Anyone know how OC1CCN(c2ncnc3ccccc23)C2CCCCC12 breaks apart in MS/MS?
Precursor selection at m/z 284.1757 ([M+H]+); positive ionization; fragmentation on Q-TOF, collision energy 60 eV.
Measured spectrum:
158.072  100 [C9H8N3+], 131.061  64 [C8H7N2+], 157.064  48, 129.046  36 [C8H5N2+], 104.050  22, 130.051  20 [C8H6N2+], 77.039  18 [C6H5+], 146.072  16 [C8H8N3+]
Ion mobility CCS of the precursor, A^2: 166.8
